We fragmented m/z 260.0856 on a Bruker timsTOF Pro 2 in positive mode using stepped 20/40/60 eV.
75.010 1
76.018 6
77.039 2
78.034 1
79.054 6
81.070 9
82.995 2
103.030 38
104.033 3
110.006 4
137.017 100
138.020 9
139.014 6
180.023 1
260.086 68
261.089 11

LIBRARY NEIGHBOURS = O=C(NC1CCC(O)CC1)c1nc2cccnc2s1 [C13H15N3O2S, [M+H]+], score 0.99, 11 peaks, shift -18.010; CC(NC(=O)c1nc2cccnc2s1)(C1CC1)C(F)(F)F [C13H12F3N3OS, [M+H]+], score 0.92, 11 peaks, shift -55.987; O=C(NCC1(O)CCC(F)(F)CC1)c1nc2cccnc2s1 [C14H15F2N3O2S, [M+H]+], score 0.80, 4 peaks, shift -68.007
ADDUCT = [M+H]+
FORMULA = C13H13N3OS
PRECURSOR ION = C13H14N3OS+
FRAGMENTS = 137.017 C6H5N2S+, 81.070 C6H9+, 79.054 C6H7+
SMILES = O=C(NC1CC2CC2C1)c1nc2cccnc2s1
